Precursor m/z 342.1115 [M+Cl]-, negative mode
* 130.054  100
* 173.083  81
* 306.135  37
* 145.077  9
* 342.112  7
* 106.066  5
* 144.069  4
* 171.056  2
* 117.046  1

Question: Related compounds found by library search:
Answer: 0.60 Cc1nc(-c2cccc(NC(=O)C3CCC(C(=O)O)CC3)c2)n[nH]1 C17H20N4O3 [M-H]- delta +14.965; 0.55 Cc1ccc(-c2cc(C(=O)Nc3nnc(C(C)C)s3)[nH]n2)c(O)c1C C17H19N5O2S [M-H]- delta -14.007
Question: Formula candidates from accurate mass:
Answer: C12H17F4N5 (+0.3 ppm), C11H22ClN5O3 (+3.2 ppm), C13H22FNO6 (-3.3 ppm), C10H22N5O4P (+3.8 ppm), C17H17N5O (-3.9 ppm); 13 CHNOPSFCl formulas within 5 ppm
Question: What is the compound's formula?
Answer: C17H17N5O
Question: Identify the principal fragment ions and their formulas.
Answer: 306.135 C17H16N5O-, 173.083 C9H9N4-, 130.054 C8H6N2-
Question: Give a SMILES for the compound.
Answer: Cc1cn(-c2ccc(NC(=O)Nc3ccccc3C)cc2)nn1
Question: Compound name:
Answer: DDX3-IN-1
Question: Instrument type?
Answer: Orbitrap ID-X, MSn scans merged into one pseudo-MS2
Question: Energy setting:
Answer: stepped or merged NCE 15/20/40/60
